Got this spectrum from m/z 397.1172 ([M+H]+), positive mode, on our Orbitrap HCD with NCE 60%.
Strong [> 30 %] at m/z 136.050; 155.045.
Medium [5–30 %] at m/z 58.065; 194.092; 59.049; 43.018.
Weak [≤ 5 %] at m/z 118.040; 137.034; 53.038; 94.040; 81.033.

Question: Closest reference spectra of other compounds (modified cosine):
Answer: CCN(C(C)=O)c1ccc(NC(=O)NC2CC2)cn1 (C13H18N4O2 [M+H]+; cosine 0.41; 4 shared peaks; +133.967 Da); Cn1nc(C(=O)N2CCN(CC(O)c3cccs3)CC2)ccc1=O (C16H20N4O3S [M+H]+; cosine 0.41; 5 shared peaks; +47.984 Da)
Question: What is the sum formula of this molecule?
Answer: C19H17ClN6O2
Question: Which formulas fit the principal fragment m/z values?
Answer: 194.092 C9H12N3O2+, 136.050 C6H6N3O+, 58.065 C3H8N+
Question: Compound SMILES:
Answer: c1(C(C)=O)cc(C(=O)NC(C)Cn2ccc(-c3ccc(C#N)c(Cl)c3)n2)[nH]n1
